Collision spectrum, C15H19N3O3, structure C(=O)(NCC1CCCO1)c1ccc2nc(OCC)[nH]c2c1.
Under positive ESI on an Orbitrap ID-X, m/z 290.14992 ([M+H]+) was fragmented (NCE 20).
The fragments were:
290.14972 58 C15H20N3O3+
262.11826 68 C13H16N3O3+
189.06567 80 C10H9N2O2+
161.03435 100 C8H5N2O2+
